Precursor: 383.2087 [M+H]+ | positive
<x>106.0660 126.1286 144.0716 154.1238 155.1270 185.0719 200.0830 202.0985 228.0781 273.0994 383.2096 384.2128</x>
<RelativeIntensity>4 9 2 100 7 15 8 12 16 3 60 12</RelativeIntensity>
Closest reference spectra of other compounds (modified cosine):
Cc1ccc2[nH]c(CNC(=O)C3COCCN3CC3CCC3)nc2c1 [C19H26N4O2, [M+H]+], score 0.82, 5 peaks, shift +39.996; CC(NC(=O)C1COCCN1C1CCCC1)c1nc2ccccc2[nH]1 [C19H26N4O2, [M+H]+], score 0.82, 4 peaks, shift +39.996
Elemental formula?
C21H26N4O3
Which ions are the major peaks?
228.0781 C12H10N3O2+; 202.0985 C11H12N3O+; 200.0830 C11H10N3O+; 185.0719 C11H9N2O+; 154.1238 C9H16NO+; 126.1286 C8H16N+; 106.0660 C7H8N+
Suggested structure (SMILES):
Cc1cc(Oc2ncccn2)ccc1NC(=O)C(=O)N1CC(C)CCCC1C
Instrument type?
Bruker timsTOF Pro 2
Which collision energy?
20/40/60 eV combined
CCS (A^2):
209.8
